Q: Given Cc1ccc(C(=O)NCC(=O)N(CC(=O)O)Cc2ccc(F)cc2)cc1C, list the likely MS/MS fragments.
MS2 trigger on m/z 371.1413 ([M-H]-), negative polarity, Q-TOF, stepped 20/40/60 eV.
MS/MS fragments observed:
|Peak|m/e|int|assignment|
|:-:|:-:|:-:|:-:|
|1|95.0308|13|C6H4F-|
|2|136.0565|3|C8H7FN-|
|3|144.0822|21|C10H10N-|
|4|148.0770|14|C9H10NO-|
|5|160.0759|5|C10H10NO-|
|6|164.0517|7|C9H7FNO-|
|7|178.0673|5|C10H9FNO-|
|8|182.0629|12|C9H9FNO2-|
|9|188.0719|46|C11H10NO2-|
|10|327.1519|100|C19H20FN2O2-|
|11|371.1419|57|C20H20FN2O4-|
